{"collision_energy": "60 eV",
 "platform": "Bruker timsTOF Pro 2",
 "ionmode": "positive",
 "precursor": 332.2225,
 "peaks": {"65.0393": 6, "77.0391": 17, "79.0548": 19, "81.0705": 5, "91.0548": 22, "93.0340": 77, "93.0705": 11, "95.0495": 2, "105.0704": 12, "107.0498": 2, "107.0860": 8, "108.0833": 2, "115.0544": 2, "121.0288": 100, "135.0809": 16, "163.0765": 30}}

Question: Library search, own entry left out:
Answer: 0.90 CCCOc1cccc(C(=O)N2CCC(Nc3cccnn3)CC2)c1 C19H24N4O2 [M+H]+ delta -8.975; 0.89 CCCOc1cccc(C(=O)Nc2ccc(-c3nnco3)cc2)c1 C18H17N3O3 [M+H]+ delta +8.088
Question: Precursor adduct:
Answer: [M+H]+
Question: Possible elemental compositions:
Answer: C20H29NO3 (+1.4 ppm), C18H28F3NO (+8.8 ppm), C15H27F2N5O (-9.5 ppm), C16H25N7O (+9.6 ppm); 14 CHNOPSFCl formulas within 10 ppm
Question: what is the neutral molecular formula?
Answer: C20H29NO3
Question: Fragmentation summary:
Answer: 163.0765 C10H11O2+; 135.0809 C9H11O+; 121.0288 C7H5O2+; 105.0704 C8H9+; 93.0340 C6H5O+; 91.0548 C7H7+; 79.0548 C6H7+; 77.0391 C6H5+
Question: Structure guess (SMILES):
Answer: CCCOc1cccc(C(=O)N2CCC3(CCC(O)CC3)CC2)c1
